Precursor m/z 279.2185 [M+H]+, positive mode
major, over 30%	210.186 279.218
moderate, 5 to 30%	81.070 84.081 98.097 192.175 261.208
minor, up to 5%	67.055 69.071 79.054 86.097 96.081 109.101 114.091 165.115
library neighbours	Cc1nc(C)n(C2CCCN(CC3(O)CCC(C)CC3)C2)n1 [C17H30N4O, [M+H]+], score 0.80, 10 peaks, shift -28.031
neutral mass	278.2107
formula	C15H26N4O
fragments	261.208 C15H25N4+, 210.186 C13H24NO+, 192.175 C13H22N+, 98.097 C6H12N+, 96.081 C6H10N+, 86.097 C5H12N+, 84.081 C5H10N+, 81.070 C6H9+
smiles	OC(CC1CCCC1)CN1CCC(n2cncn2)CC1
instrument	Bruker timsTOF Pro 2
collision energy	20/40/60 eV combined
ccs	171.0
